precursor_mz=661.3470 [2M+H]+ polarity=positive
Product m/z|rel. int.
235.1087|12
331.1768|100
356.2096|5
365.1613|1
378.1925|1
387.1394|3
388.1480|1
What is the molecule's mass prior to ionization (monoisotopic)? 330.1692
Formula: C17H22N4O3
Inferred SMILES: COc1nc(C)ccc1C(=O)N1CCOCC1c1c(C)n[nH]c1C
MS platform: Bruker timsTOF Pro 2
Which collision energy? 20 eV
CCS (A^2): 254.2
